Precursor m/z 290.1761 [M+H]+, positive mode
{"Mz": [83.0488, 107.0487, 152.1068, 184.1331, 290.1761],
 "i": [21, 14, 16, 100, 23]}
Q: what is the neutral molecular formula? C17H23NO3. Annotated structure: C1CC1(CN1Cc2ccccc2OC(C)(C)C1)C(=O)OC. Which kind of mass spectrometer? Orbitrap ID-X. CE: NCE 30%.
